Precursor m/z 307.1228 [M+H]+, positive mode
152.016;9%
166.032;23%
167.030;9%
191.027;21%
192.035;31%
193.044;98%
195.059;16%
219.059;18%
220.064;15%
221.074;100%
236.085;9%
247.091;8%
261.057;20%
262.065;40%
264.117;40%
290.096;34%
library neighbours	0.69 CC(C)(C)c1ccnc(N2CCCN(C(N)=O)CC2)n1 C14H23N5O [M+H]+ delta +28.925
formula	C14H18N4O2S
fragments	290.096 C14H16N3O2S+; 264.117 C13H18N3OS+; 262.065 C12H12N3O2S+; 221.074 C11H13N2OS+; 193.044 C9H9N2OS+; 192.035 C9H8N2OS+; 191.027 C9H7N2OS+; 166.032 C8H8NOS+
smiles	CCOc1ccc2nc(N3CCN(C(N)=O)CC3)sc2c1
instrument	Bruker timsTOF Pro 2
collision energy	40 eV
ccs	173.1
